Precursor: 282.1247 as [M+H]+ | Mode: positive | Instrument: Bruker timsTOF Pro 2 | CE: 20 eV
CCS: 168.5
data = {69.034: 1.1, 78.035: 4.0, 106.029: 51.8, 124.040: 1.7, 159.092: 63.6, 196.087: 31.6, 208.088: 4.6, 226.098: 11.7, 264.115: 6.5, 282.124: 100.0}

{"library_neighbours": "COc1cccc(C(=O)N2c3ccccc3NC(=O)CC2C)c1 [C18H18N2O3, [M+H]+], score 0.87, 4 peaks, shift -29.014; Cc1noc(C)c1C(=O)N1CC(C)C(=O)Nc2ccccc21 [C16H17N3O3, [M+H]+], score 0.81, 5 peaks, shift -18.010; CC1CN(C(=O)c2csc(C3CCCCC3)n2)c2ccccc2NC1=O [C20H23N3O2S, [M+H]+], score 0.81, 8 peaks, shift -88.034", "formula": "C16H15N3O2", "fragments": "264.115 C16H14N3O+, 226.098 C13H12N3O+, 196.087 C12H10N3+, 159.092 C10H11N2+, 106.029 C6H4NO+", "groups": "amide; lactam; benzene ring; pyridine", "smiles": "CC1CN(C(=O)c2cccnc2)c2ccccc2NC1=O"}
